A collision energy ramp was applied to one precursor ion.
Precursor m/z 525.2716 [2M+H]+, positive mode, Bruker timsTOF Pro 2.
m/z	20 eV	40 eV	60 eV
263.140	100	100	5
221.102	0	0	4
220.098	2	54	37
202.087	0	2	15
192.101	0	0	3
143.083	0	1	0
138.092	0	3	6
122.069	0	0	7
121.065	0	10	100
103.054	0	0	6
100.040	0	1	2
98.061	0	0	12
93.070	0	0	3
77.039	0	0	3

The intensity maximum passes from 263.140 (C14H19N2O3+) at low energy to 121.065 (C8H9O+) at high energy.
Which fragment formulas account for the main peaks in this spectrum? 263.140 C14H19N2O3+, 220.098 C12H14NO3+, 202.087 C12H12NO2+, 121.065 C8H9O+, 98.061 C5H8NO+
Which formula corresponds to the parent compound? C14H18N2O3
Which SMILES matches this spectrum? CN1CC(C(=O)NCCc2ccccc2O)CC1=O
